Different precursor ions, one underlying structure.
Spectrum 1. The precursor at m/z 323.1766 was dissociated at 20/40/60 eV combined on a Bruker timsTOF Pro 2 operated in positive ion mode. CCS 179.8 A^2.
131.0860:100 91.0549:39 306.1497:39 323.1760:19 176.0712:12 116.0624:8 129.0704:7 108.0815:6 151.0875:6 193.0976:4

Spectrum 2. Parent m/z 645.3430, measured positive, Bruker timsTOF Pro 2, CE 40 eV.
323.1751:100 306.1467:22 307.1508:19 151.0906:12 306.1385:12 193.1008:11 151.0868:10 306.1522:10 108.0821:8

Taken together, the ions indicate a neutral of 322.1693 from 323.1766 as [M+H]+; 322.1679 from 645.3430 as [2M+H]+.
{"formula": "C20H22N2O2", "fragments": "from the [2M+H]+ precursor, 323.1751 C20H23N2O2+, 151.0868 C8H11N2O+, 108.0821 C7H10N+", "smiles": "Cc1c(NC(=O)CC2CCCc3ccccc32)cccc1C(N)=O"}
